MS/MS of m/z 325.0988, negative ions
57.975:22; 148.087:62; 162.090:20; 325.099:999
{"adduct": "[M-H]-", "candidate_formulas": "C10H19FN4O5S (+0.2 ppm), C14H14N8S (-0.4 ppm), C12H16FN6O2P (+1.3 ppm), C9H17F2N6O3P (-2.2 ppm), C18H18ClF3 (+3.6 ppm); 34 CHNOPSFCl formulas within 5 ppm", "formula": "C14H14N8S", "smiles": "CC(C)Cc1cc(-c2nn3c(-c4cnccn4)nnc3s2)n[nH]1", "name": "6-(3-isobutyl-1H-pyrazol-5-yl)-3-(2-pyrazinyl)[1,2,4]triazolo[3,4-b][1,3,4]thiadiazole", "instrument": "Orbitrap ID-X", "collision_energy": "20% (normalized)"}
